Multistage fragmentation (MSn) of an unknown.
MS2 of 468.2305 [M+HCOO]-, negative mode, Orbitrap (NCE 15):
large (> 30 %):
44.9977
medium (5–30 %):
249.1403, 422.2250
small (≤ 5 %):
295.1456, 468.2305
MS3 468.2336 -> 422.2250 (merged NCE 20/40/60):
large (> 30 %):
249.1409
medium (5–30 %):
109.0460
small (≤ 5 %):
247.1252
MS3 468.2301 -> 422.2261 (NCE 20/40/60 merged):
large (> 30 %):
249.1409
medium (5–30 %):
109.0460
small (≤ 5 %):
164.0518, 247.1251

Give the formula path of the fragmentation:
C26H31FN3O4- -(CH2O2)-> C25H29FN3O2-
C26H31FN3O4- -(CH2O2)-> C25H29FN3O2-
Formula	C25H30FN3O2
Smiles	Cc1ccc(CNC(=O)C2CCN(C(=O)NC3CC(c4ccccc4)C3)CC2)cc1F
